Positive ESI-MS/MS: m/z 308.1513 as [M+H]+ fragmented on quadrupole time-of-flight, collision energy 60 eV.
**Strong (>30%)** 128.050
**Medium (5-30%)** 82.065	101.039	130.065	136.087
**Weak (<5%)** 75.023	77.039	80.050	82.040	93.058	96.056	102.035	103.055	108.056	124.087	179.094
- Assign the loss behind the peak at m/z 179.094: C9H7N
- What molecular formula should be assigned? C17H17N5O
- Compound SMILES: n1ccc2ccccc2c1C(=O)NCc1nnc2n1CCCC2
